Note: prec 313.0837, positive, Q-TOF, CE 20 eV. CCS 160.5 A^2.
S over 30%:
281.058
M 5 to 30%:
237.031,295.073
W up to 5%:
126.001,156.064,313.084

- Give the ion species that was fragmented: [M+H]+
- What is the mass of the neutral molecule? 312.0755
- Formula: C11H15F3N2O3S
- Unsaturation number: 4
- Structural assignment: COCCN(CC(O)C(F)(F)F)C(=O)c1cc(C)sn1
